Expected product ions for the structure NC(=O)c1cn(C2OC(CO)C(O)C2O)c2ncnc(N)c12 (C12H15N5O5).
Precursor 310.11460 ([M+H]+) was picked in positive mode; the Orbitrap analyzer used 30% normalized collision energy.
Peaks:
mass_to_charge: [161.04575, 178.07239, 179.05640]
abundance: [6, 100, 5]
